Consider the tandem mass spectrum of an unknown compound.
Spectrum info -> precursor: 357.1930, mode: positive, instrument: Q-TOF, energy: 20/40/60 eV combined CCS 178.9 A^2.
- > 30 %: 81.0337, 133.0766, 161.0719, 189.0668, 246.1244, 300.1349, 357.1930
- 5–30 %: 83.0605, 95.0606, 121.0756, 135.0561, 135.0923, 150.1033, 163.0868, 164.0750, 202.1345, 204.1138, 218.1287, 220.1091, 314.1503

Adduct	[M+H]+
Neutral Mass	356.1848
Precursor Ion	C19H25N4O3+
Fragments	300.1349 C16H18N3O3+; 246.1244 C13H16N3O2+; 189.0668 C10H9N2O2+; 161.0719 C9H9N2O+; 150.1033 C8H12N3+; 133.0766 C8H9N2+; 95.0606 C5H7N2+; 81.0337 C5H5O+
Formula	C19H24N4O3
Rdbe	10
Groups	amide, lactam, furan, imidazole
Smiles	CN(Cc1ccco1)C(=O)C1CCC(=O)N(C2CC2)C1c1nccn1C
